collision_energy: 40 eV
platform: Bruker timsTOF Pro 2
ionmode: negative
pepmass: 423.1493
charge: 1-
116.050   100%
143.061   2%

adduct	[M-H]-
formula	C22H24N4O3S
smiles	O=C(NCC1CCN(S(=O)(=O)c2ccccc2)CC1)c1ccnn1-c1ccccc1
